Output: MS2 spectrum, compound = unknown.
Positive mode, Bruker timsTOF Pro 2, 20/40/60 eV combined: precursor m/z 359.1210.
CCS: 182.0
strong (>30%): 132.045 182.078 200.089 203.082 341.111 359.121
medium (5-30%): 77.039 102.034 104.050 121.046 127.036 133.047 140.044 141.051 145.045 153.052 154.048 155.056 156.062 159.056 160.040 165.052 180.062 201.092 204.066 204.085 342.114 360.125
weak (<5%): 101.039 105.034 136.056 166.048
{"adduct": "[M+H]+", "neutral_mass": "358.1129", "precursor_ion": "C19H17F2N2O3+", "fragments": "341.111 C19H15F2N2O2+; 204.066 C11H10NO3+; 200.089 C10H12F2NO+; 182.078 C10H10F2N+; 153.052 C9H7F2+; 127.036 C7H5F2+; 104.050 C7H6N+; 77.039 C6H5+", "neutral_losses": "H2O (water) to 341.111", "diagnostic_ions": "77.039 = phenyl", "formula": "C19H16F2N2O3", "rdbe": "12", "groups": "amide, benzene ring, morpholine, aryl fluoride", "smiles": "O=C(Cc1noc2ccccc12)N1CCOC(c2ccc(F)cc2F)C1"}
